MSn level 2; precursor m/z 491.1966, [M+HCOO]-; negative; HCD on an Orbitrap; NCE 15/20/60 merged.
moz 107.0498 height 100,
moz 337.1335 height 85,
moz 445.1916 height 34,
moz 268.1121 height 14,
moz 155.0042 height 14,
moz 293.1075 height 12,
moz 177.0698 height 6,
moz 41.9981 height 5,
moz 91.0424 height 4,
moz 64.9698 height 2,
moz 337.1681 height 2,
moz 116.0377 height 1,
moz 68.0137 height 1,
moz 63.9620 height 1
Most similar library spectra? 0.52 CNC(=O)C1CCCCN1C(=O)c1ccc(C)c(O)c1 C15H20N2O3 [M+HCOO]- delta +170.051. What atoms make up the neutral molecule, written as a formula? C22H30N4O4S. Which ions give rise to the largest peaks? 445.1916 C22H29N4O4S-, 337.1335 C15H21N4O3S-, 293.1075 C13H17N4O2S-, 268.1121 C12H18N3O2S-, 177.0698 C6H13N2O2S-, 107.0498 C7H7O-, 91.0424 C6H5N-, 41.9981 CNO-. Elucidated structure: Cc1ccccc1OCCNC(=O)Nc1cccc(S(=O)(=O)N2CCCN(C)CC2)c1.
